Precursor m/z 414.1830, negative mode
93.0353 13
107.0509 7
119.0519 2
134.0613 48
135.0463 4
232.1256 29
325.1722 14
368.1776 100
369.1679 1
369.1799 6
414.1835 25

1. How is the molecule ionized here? [M+HCOO]-
2. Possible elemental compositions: C16H25ClFN7 (+1.1 ppm), C21H24FN3O2 (-1.2 ppm), C13H25F2N5O5 (+6.6 ppm); 48 CHNOPSFCl formulas within 10 ppm
3. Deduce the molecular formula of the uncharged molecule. C21H24FN3O2
4. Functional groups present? tertiary amine, urea, benzene ring, piperidine, aryl fluoride
5. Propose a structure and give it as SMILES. O=C(NC1CCN(Cc2ccc(F)cc2)CC1)NC1COc2ccccc21
6. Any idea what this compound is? 3-(2,3-dihydro-1-benzofuran-3-yl)-1-{1-[(4-fluorophenyl)methyl]piperidin-4-yl}urea
7. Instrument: Bruker timsTOF Pro 2
8. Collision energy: stepped 20/40/60 eV
9. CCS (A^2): 207.9
